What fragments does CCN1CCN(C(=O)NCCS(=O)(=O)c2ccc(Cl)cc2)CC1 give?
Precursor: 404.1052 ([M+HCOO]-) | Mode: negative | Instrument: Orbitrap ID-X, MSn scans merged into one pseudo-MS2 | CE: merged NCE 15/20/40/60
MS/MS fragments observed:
{"peaks": [
  {"mz": 44.9978, "intensity": 100},
  {"mz": 61.9879, "intensity": 3},
  {"mz": 63.9623, "intensity": 23, "ion": "O2S-"},
  {"mz": 78.9859, "intensity": 14, "ion": "CH3O2S-"},
  {"mz": 111.0008, "intensity": 3, "ion": "C6H4Cl-"},
  {"mz": 125.0163, "intensity": 8},
  {"mz": 174.9624, "intensity": 8, "ion": "C6H4ClO2S-"},
  {"mz": 188.9780, "intensity": 28, "ion": "C7H6ClO2S-"},
  {"mz": 358.0997, "intensity": 16, "ion": "C15H21ClN3O3S-"}
]}
